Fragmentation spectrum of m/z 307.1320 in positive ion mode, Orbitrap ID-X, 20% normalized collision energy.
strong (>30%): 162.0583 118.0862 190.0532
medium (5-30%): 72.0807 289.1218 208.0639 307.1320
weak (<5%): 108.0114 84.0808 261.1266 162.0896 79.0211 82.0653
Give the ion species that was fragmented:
[M+H]+
Enter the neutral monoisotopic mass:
306.1249
Possible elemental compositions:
C12H22N2O5S (-0.7 ppm), C20H18O3 (-2.8 ppm), C11H20FN4O3P (-3.2 ppm); 20 CHNOPSFCl formulas within 5 ppm
From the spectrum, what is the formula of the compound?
C12H22N2O5S
Fragment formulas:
289.1218 C12H21N2O4S+, 190.0532 C7H12NO3S+, 162.0583 C6H12NO2S+, 118.0862 C5H12NO2+, 108.0114 C2H6NO2S+, 72.0807 C4H10N+
Which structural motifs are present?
carboxylic acid, amide, sulfonamide, piperidine
Structural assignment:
C1CN(S(C)(=O)=O)CCC1C(=O)N(CCC)CC(=O)O
